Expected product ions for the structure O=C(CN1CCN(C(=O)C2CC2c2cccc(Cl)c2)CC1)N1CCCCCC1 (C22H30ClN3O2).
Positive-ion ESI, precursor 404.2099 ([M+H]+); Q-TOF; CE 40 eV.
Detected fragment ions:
# STRONG (30-100%)
99.092; 144.057; 179.026; 277.111
# MEDIUM (5-30%)
222.069; 226.192
Ion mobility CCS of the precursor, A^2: 209.0
